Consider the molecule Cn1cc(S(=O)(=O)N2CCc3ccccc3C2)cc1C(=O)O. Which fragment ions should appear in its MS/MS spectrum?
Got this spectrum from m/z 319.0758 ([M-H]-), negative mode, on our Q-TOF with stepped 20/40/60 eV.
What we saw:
78.0343:26 80.0498:34 141.9969:102 143.0046:50 144.0123:122 275.0859:999 319.0751:33
CCS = 188.0
